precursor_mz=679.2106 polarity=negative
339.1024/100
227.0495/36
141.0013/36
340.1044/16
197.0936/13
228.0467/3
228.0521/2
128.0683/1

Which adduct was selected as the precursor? [2M-H]-
What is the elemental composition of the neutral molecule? C15H20N2O5S
Structure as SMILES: CC(NS(=O)(=O)c1ccccc1)C(=O)NC(CC(=O)O)C1CC1
MS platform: Bruker timsTOF Pro 2
CE: 40 eV
Collision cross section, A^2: 240.1
